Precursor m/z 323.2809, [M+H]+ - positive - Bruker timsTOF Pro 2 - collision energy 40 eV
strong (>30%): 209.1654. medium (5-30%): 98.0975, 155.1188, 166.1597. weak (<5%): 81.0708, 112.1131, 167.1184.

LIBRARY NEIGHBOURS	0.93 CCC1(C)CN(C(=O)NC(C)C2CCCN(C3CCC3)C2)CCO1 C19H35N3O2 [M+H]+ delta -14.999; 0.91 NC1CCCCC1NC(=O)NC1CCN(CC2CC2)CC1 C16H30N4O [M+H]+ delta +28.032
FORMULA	C18H34N4O
SMILES	CC(NC(=O)NC1CCCCC1N)C1CCCN(C2CCC2)C1
NAME	rac-3-[(1R,2R)-2-aminocyclohexyl]-1-[1-(1-cyclobutylpiperidin-3-yl)ethyl]urea
